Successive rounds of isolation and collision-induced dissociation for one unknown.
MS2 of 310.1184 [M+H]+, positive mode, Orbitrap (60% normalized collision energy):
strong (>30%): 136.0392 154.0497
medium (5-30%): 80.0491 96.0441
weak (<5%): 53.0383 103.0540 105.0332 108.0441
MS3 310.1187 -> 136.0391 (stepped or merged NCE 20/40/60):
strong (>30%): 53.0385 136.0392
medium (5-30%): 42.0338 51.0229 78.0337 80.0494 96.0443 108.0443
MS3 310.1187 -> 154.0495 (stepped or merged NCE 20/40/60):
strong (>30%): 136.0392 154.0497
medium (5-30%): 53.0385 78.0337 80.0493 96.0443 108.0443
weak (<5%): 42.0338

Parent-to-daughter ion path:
C17H16N3O3+ -(C10H10N2O)-> C7H6NO2+
FORMULA: C17H15N3O3
SMILES: Cn1cccc(C(=O)NCc2cc(-c3ccccc3)on2)c1=O
